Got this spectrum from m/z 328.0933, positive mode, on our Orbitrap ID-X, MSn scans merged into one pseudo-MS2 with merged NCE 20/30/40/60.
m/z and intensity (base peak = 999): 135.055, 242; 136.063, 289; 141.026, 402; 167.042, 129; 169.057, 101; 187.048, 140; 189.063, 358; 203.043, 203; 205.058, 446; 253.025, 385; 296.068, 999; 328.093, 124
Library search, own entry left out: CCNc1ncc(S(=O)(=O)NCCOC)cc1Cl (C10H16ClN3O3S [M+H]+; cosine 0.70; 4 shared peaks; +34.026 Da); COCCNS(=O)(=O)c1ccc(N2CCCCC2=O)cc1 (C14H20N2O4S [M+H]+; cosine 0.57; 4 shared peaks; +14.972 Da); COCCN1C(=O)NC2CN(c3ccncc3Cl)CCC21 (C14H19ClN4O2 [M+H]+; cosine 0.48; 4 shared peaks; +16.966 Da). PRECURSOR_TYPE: [M+H]+. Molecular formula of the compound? C11H16F3N3O3S. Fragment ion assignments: 296.068 C10H13F3N3O2S+; 253.025 C8H8F3N2O2S+; 205.058 C8H8F3N2O+; 203.043 C8H6F3N2O+; 189.063 C8H8F3N2+; 187.048 C8H6F3N2+; 167.042 C8H5F2N2+; 141.026 C6H3F2N2+. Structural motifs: methoxy, sulfonamide, pyridine, trifluoromethyl. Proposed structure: CCNS(=O)(=O)c1ccc(C(F)(F)F)nc1NCCOC.
